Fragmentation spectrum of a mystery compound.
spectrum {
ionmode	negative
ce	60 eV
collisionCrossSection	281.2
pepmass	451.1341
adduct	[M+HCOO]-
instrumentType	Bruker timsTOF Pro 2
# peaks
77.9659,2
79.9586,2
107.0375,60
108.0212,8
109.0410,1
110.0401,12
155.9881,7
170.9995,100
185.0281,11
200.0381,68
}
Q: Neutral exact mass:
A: 406.1363
Q: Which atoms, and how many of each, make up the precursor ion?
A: C21H24FN2O6S-
Q: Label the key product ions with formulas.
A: 200.0381 C8H10NO3S-; 185.0281 C8H9O3S-; 170.9995 C6H5NO3S-; 110.0401 C6H5FN-; 107.0375 C6H5NO-
Q: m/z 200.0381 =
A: C8H10NO3S-
Q: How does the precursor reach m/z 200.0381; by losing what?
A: C13H14FNO3
Q: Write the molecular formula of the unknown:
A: C20H23FN2O4S
Q: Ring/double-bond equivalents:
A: 10
Q: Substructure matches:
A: amide; sulfonamide; benzene ring; piperidine; aryl fluoride
Q: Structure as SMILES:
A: C(=O)(Nc1ccc(F)cc1)C1CCN(S(=O)(=O)c2ccc(OCC)cc2)CC1
